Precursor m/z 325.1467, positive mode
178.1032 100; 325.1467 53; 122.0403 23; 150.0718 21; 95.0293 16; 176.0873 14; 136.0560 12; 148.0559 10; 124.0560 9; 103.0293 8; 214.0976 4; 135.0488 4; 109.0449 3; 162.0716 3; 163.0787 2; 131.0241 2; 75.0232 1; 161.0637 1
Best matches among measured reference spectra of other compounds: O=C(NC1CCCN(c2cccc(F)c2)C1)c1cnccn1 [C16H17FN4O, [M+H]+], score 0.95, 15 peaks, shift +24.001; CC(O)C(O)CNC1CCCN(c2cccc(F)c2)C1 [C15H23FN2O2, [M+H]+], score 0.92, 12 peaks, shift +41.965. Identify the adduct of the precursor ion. [M+H]+. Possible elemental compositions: C18H17FN4O (+2.4 ppm), C14H22F2O6 (+3.0 ppm), C14H25FO5S (-3.9 ppm), C10H21F5N4S (-4.0 ppm), C12H19F3N4O3 (-4.6 ppm); 43 CHNOPSFCl formulas within 10 ppm. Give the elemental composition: C18H17FN4O. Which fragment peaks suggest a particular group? 109.0449 = fluorobenzyl. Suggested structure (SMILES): N#Cc1ccc(C(=O)NC2CCCN(c3cccc(F)c3)C2)nc1. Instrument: Bruker timsTOF Pro 2. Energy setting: 20/40/60 eV combined. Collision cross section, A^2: 185.8.
